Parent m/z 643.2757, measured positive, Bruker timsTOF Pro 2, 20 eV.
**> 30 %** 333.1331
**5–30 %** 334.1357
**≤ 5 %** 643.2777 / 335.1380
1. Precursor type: [2M+Na]+
2. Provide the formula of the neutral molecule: C17H18N4O2
3. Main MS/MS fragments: 333.1331 C17H18N4NaO2+
